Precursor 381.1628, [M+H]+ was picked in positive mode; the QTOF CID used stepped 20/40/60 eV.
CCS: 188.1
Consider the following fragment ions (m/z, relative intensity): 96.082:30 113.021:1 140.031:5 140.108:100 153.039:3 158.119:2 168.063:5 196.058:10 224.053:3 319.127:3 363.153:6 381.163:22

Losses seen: H2O (water) to 363.153. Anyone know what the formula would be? C19H22F2N2O4. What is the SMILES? O=C(O)CCC1CCCN(C(=O)C2CCN(c3cc(F)cc(F)c3)C2=O)C1.
